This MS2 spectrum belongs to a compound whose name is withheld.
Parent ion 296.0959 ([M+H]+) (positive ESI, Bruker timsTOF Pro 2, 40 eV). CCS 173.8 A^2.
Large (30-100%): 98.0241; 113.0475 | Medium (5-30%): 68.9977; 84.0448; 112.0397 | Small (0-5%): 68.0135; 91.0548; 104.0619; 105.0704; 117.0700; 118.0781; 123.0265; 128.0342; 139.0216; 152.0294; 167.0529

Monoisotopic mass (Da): 295.0878. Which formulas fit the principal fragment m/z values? 113.0475 C5H7NO2+, 112.0397 C5H6NO2+, 98.0241 C4H4NO2+. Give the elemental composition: C14H17NO4S. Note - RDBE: 7. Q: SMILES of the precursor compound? COc1cc(CS(=O)(=O)c2ccc(C(C)C)cc2)on1.
